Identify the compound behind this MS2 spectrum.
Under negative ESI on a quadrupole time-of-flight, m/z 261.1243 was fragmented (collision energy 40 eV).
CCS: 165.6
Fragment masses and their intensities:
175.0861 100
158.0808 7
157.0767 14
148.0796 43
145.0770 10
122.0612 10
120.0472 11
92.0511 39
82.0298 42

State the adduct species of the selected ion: [M-H]-
What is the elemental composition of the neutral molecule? C14H18N2O3
Putative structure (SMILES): Cc1cccc(C(=O)N(CC(C)C(=O)O)C2CC2)n1
Chemical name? 3-[N-cyclopropyl-1-(6-methylpyridin-2-yl)formamido]-2-methylpropanoic acid
